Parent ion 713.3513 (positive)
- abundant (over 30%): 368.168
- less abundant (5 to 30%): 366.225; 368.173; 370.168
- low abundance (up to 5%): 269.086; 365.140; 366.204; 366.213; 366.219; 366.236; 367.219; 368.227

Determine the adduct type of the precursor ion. [2M+Na]+
What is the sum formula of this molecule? C17H23N5O3
Instrument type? Bruker timsTOF Pro 2
Collision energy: 40 eV
Collision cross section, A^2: 257.5
